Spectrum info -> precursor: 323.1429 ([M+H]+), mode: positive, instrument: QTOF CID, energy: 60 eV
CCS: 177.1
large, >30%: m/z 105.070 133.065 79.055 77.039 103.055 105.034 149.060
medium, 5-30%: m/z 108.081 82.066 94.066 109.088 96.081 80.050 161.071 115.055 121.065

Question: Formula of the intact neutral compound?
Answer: C16H22N2O3S
Question: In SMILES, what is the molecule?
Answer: O=S(=O)(c1ccc2c(c1)CCCO2)N1CCCC12CCNC2
